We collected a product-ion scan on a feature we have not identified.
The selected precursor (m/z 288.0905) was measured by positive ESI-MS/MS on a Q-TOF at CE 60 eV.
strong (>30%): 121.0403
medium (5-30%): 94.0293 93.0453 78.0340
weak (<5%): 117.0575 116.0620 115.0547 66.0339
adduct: [M+H]+
neutral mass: 287.0825
precursor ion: C15H15ClN3O+
fragments: 121.0403 C6H5N2O+; 93.0453 C5H5N2+; 78.0340 C5H4N+; 66.0339 C4H4N+
formula: C15H14ClN3O
groups: urea; benzene ring; pyridine; aryl chloride
smiles: O=C(Nc1cccnc1)N1CCc2c(Cl)cccc2C1
